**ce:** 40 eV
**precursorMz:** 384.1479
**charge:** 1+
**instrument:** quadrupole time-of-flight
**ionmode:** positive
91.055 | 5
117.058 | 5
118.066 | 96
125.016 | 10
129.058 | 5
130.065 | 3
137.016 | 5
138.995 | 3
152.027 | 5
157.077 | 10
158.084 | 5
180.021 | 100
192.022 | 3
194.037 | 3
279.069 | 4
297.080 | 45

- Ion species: [M+H]+
- Anyone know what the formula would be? C21H22ClN3O2
- Report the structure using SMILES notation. Clc1ccc(-c2cnc(CNc3ccccc3CN3CCOCC3)o2)cc1
